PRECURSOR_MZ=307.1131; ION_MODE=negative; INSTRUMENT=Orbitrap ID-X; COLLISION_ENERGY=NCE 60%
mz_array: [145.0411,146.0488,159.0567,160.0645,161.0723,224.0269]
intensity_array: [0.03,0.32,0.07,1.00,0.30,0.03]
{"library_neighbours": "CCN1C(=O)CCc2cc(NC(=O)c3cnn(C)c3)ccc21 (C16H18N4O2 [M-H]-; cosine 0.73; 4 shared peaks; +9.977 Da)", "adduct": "[M-H]-", "formula": "C15H20N2O3S", "smiles": "C1C(=O)N(C)c2ccc(NS(=O)(=O)C3CCCCC3)cc21"}
